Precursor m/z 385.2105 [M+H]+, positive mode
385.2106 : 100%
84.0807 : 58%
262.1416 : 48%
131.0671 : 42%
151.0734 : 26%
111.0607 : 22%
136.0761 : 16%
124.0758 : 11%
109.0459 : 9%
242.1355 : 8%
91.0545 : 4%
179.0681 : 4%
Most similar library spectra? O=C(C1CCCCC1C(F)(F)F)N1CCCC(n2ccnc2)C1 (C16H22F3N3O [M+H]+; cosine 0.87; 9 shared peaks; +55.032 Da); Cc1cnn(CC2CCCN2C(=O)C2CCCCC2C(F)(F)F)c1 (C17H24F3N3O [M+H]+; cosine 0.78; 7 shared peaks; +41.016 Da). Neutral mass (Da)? 384.2025. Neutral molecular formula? C20H27F3N2O2. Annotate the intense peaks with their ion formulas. 262.1416 C13H19F3NO+, 151.0734 C7H10F3+, 131.0671 C7H9F2+, 111.0607 C7H8F+, 84.0807 C5H10N+. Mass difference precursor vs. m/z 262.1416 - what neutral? C7H9NO. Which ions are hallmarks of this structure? 84.0807 = tetrahydropyridinium (piperidine type). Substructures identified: amide; methoxy; aniline nitrogen; benzene ring; piperidine; trifluoromethyl. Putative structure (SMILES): COc1cccc(NC2CCN(C(=O)C3CCCCC3C(F)(F)F)CC2)c1. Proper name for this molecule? rac-N-(3-methoxyphenyl)-1-[(1R,2R)-2-(trifluoromethyl)cyclohexanecarbonyl]piperidin-4-amine. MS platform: Bruker timsTOF Pro 2. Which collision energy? stepped 20/40/60 eV. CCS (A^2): 187.1.
